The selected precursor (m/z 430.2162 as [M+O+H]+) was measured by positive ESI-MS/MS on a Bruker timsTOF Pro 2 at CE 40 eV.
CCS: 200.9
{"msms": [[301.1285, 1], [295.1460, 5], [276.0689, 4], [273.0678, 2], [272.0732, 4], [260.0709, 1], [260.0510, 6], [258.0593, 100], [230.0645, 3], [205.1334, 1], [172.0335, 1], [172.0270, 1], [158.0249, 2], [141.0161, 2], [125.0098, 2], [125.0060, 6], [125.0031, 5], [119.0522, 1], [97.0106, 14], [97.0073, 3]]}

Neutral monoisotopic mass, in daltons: 413.2137. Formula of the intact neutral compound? C23H31N3O2S. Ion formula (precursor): C23H32N3O3S+. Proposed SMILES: CCC(C)NC(=O)c1cccc(CNC(=O)c2ccc(CN3CCCCC3)s2)c1. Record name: N-({3-[(butan-2-yl)carbamoyl]phenyl}methyl)-5-[(piperidin-1-yl)methyl]thiophene-2-carboxamide.
